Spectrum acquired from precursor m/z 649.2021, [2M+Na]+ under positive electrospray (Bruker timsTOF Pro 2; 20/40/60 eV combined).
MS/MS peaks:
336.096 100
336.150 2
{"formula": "C16H15N3O4"}
